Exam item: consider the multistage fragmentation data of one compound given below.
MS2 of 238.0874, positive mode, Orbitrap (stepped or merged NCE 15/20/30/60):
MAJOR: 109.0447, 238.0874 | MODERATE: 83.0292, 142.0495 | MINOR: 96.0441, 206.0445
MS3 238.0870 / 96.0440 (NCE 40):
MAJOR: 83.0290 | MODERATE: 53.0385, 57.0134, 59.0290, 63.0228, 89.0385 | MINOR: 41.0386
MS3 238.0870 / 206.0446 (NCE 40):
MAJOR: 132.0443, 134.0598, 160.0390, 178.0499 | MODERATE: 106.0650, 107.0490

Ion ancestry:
C12H13FNO3+, minus C7H7FO2 gives C5H6NO+
Adduct: [M+H]+
Formula: C12H12FNO3
Smiles: O=C(O)C1CC(=O)N(Cc2ccccc2F)C1
